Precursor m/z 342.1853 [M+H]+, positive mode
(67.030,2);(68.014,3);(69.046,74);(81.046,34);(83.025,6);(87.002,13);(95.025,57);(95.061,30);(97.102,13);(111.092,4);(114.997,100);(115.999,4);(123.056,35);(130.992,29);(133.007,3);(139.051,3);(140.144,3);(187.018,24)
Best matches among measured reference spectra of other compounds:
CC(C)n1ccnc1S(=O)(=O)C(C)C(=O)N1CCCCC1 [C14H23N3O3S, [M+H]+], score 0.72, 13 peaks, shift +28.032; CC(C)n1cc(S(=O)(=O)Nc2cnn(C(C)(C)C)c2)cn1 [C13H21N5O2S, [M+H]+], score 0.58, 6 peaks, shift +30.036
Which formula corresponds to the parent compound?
C16H27N3O3S
For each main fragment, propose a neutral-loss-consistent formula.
130.992 C3H3N2O2S+; 114.997 C3H3N2OS+; 111.092 C6H11N2+; 97.102 C7H13+; 95.061 C5H7N2+; 87.002 C2H3N2S+; 69.046 C3H5N2+
Canonical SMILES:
CC1CCCCC1NC(=O)C(C)S(=O)(=O)c1nccn1C(C)C
Instrument:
Bruker timsTOF Pro 2
Collision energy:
60 eV
CCS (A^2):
182.0
